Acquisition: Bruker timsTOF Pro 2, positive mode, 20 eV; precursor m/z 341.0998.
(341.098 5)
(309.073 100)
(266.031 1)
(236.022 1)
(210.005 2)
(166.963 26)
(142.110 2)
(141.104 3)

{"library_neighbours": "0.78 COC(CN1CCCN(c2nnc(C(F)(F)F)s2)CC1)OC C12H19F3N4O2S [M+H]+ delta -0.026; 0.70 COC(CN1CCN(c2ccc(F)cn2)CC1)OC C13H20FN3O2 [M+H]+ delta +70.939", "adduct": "[M+H]+", "formula": "C15H20N2O3S2", "fragments": "309.073 C14H17N2O2S2+; 166.963 C7H3OS2+", "smiles": "COC(CN1CCN(C(=O)c2cc3sccc3s2)CC1)OC", "name": "1-(2,2-dimethoxyethyl)-4-{thieno[3,2-b]thiophene-2-carbonyl}piperazine"}
